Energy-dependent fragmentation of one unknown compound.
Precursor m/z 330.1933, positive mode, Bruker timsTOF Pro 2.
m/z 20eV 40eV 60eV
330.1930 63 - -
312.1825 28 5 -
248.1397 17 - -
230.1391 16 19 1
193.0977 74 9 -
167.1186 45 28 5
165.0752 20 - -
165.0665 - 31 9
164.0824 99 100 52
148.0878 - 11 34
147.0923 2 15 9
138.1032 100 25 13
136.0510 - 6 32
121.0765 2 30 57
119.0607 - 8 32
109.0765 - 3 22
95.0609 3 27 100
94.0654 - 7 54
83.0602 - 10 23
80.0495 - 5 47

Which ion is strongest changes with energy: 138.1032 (C7H12N3+) at the low end, 95.0609 (C5H7N2+) at the high end.
Question: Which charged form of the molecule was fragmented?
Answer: [M+H]+
Question: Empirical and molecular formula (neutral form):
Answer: C17H23N5O2
Question: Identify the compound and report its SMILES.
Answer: Cn1cc(C2OCCCC2C(=O)Nc2cc(C3CC3)n(C)n2)cn1
